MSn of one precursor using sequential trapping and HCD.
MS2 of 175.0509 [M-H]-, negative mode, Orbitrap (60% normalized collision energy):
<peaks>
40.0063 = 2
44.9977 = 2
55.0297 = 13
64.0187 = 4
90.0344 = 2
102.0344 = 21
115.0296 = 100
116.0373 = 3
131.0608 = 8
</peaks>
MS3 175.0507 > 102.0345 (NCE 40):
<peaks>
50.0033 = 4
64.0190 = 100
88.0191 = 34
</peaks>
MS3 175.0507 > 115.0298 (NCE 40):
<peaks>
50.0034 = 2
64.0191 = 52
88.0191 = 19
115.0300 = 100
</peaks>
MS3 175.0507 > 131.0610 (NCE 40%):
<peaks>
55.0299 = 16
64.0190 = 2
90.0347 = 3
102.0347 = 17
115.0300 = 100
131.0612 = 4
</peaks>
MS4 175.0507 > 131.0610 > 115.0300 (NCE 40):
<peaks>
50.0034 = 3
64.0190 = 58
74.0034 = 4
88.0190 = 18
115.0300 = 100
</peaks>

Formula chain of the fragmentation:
C9H7N2O2- -(C2H3NO2)-> C7H4N-
C9H7N2O2- -(C2H4O2)-> C7H3N2-
C9H7N2O2- -(CO2)-> C8H7N2- -(CH4)-> C7H3N2-
1. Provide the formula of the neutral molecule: C9H8N2O2
2. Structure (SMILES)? Cn1nc2ccccc2c1C(=O)O
